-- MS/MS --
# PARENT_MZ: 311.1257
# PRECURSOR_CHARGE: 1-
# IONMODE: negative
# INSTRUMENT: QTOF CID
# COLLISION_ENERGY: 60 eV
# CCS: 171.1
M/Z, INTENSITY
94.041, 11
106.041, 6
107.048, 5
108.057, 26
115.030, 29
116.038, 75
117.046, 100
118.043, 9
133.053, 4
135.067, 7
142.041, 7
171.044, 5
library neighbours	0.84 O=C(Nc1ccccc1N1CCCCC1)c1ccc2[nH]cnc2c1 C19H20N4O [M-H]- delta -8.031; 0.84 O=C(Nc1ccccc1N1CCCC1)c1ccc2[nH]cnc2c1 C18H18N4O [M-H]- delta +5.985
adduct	[M-H]-
candidate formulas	C12H20ClF3N4 (+0.4 ppm), C10H17ClN10 (+1.1 ppm), C15H16N6O2 (-1.6 ppm), C10H16F4N6O (+2.6 ppm); 39 CHNOPSFCl formulas within 10 ppm
formula	C15H16N6O2
fragments	117.046 C7H5N2-, 116.038 C7H4N2-, 115.030 C7H3N2-
smiles	COC1CC(c2ncn[nH]2)N(C(=O)c2ccc3cc[nH]c3n2)C1
